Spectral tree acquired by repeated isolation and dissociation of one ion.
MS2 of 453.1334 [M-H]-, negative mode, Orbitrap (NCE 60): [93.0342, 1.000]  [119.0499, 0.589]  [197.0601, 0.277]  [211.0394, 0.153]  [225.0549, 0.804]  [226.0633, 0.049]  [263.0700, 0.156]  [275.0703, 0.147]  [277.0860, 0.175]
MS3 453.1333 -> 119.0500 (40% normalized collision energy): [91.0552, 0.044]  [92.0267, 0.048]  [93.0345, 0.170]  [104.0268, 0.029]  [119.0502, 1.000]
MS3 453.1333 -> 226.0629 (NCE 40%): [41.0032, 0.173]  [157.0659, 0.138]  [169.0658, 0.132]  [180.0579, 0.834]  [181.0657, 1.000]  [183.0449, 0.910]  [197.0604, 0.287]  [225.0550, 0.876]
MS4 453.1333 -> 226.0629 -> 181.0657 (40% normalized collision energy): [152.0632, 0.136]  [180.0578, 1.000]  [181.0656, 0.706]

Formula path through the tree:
C28H21O6- -(C20H14O5)-> C8H7O-
C28H21O6- -(C14H11O3)-> C14H10O3- -(CHO2)-> C13H9O-
Q: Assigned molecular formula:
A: C28H22O6
Q: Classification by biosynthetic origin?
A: Shikimates and Phenylpropanoids / Stilbenoids / Oligomeric stibenes
Q: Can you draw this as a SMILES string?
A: Oc1ccc(C=Cc2cc(O)cc3c2C(c2cc(O)cc(O)c2)C(c2ccc(O)cc2)O3)cc1
Q: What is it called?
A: Epsilon-viniferin
